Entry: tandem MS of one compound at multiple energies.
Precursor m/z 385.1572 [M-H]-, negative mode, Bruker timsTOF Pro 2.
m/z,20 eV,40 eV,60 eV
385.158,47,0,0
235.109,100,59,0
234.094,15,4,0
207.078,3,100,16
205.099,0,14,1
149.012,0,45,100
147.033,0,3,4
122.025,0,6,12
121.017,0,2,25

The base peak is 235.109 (C12H15N2O3-) when the collision energy is low and 149.012 (C7H3NO3-) when it is high.
1. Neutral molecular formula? C21H23FN2O4
2. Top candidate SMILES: CCN(CC(=O)Nc1ccc2c(c1)OCCO2)C(=O)CCc1ccc(F)cc1
